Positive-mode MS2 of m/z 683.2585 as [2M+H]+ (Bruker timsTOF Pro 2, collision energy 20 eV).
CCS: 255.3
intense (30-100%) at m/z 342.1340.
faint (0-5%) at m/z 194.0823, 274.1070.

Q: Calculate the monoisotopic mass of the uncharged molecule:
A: 341.1263
Q: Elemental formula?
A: C19H19NO5
Q: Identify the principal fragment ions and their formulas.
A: 342.1340 C19H20NO5+
Q: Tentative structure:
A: COc1ccc(OCC(=O)N(Cc2ccco2)Cc2ccco2)cc1
Q: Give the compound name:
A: N,N-bis[(furan-2-yl)methyl]-2-(4-methoxyphenoxy)acetamide
